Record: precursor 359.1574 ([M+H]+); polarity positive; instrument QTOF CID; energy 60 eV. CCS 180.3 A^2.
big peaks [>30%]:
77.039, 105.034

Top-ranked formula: C20H20F2N2O2. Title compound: 1-benzoyl-N-[2-(2,6-difluorophenyl)ethyl]pyrrolidine-2-carboxamide. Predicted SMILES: O=C(NCCc1c(F)cccc1F)C1CCCN1C(=O)c1ccccc1.
